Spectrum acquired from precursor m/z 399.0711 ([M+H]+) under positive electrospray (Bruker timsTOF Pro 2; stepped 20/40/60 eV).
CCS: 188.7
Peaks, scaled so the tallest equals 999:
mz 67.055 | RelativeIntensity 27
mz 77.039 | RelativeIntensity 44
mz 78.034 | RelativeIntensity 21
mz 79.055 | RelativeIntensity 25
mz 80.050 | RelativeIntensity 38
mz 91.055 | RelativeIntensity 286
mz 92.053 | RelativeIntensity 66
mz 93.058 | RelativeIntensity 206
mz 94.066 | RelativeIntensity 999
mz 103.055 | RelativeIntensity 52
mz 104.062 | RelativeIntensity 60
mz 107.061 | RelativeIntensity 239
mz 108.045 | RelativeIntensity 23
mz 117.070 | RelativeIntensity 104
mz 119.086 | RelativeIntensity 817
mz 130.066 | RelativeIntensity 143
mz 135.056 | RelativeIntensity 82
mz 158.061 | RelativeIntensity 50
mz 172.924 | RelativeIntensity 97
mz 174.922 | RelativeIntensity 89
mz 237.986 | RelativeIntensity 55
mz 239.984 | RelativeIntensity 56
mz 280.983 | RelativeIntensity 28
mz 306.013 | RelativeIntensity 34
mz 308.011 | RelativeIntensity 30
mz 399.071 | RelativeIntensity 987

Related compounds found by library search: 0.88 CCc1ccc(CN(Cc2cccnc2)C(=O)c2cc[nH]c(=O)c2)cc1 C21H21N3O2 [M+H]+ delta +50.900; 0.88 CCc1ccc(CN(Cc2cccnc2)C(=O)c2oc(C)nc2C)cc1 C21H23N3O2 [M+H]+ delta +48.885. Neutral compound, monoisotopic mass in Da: 398.0630. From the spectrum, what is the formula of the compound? C20H19BrN2O2. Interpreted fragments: 119.086 C9H11+, 107.061 C6H7N2+, 94.066 C6H8N+, 93.058 C6H7N+, 91.055 C7H7+. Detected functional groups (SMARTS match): amide, benzene ring, pyridine, furan, aryl bromide. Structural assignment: CCc1ccc(CN(Cc2cccnc2)C(=O)c2ccc(Br)o2)cc1.
